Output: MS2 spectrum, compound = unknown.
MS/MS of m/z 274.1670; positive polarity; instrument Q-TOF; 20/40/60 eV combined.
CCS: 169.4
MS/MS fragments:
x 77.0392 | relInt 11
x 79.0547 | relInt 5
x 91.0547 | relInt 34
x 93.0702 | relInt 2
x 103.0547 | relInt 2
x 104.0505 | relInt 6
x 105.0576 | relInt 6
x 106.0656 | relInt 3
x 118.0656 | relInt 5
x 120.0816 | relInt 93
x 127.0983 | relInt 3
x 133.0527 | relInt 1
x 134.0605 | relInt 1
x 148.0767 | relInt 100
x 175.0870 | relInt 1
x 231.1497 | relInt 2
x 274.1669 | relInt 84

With [M+H]+ as the ion type, we get M = 274.1670 - 1.0073 = 273.1597.
Exam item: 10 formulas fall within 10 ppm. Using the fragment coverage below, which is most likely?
C11H20FN5O2 -1.4 ppm, 60%
C6H21ClFN9 +1.7 ppm, 84%
C14H19N5O +2.8 ppm, 98%
C12H24N3O2P -3.3 ppm, 59%
Note: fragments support C14H19N5O best. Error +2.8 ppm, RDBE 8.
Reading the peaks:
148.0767 C9H10NO+, loss of C5H10N4
120.0816 C8H10N+, loss of C6H10N4O
118.0656 C8H8N+, loss of C6H12N4O
105.0576 C7H7N+, loss of C7H13N4O
104.0505 C7H6N+, loss of C7H14N4O
91.0547 C7H7+, loss of C7H13N5O
77.0392 C6H5+, loss of C8H15N5O; phenyl
Record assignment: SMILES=CN(C(=O)Cn1nnnc1C(C)(C)C)c1ccccc1; formula=C14H19N5O
